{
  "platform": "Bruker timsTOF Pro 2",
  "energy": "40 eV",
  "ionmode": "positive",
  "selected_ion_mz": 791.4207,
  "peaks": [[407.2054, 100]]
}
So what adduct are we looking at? [2M+Na]+
What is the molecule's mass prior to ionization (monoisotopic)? 384.2161
Which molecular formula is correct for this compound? C21H28N4O3
Determine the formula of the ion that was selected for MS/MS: C42H56N8NaO6+
Assign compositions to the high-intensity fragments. 407.2054 C21H28N4NaO3+
